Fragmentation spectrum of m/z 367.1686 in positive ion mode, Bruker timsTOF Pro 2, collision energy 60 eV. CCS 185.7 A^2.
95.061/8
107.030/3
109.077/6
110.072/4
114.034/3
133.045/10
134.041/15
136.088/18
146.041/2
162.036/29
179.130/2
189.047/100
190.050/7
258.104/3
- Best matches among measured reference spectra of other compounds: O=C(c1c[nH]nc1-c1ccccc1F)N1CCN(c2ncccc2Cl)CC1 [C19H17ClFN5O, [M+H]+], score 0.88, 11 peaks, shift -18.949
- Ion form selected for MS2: [M+H]+
- Formula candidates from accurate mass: C18H26N2O4S (0.0 ppm), C19H19FN6O (+2.4 ppm), C15H24F6O3 (-4.5 ppm), C18H29ClF2OS (+4.8 ppm); 76 CHNOPSFCl formulas within 10 ppm
- Anyone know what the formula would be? C19H19FN6O
- Which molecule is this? 4-{4-[3-(2-fluorophenyl)-1H-pyrazole-4-carbonyl]piperazin-1-yl}-2-methylpyrimidine
- Deduced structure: Cc1nccc(N2CCN(C(=O)c3c[nH]nc3-c3ccccc3F)CC2)n1
